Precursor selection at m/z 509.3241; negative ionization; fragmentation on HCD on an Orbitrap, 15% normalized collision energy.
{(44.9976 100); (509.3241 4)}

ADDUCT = [M+HCOO]-
CANDIDATE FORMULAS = C27H40N6O (-1.0 ppm), C24H41FN6O2 (-3.5 ppm), C21H45ClN6O3 (+3.7 ppm), C26H45ClN4O (-4.9 ppm); 25 CHNOPSFCl formulas within 5 ppm
FORMULA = C27H40N6O
SMILES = C1CN(Cc2ccccc2)CCC1NC(=O)CCC1CCN(c2cc(NCCC)ncn2)CC1
NAME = N-(1-benzylpiperidin-4-yl)-3-{1-[6-(propylamino)pyrimidin-4-yl]piperidin-4-yl}propanamide
